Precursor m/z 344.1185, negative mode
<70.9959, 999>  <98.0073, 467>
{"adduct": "[M-H]-", "candidate_formulas": "C16H19N5O2S (-0.5 ppm), C8H21ClFN9OS (-1.3 ppm), C11H14F3N9O (-4.5 ppm), C12H19N5O7 (-7.7 ppm), C12H20F4N3O2P (+8.3 ppm); 64 CHNOPSFCl formulas within 10 ppm", "formula": "C16H19N5O2S", "fragments": "98.0073 C4H4NS-", "smiles": "Cc1ncsc1C(=O)NC1CCN(C(=O)Nc2ccncc2)CC1", "instrument": "Bruker timsTOF Pro 2", "collision_energy": "60 eV", "ccs": "179.8"}
